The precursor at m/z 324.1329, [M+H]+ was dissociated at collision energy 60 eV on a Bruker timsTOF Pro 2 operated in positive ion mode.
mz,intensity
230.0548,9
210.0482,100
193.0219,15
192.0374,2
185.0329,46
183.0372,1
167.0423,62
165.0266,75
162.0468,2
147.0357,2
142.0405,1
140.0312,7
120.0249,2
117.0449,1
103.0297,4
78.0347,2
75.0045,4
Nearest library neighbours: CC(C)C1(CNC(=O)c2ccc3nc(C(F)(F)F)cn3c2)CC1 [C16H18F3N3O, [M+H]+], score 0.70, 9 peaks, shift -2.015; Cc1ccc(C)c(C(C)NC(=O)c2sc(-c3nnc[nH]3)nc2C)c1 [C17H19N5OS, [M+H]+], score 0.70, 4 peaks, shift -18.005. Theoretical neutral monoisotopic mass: 323.1245. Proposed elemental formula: C16H16F3N3O. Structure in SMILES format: CC1(NC(=O)c2ccc3nc(C(F)(F)F)cn3c2)CC=CCC1.
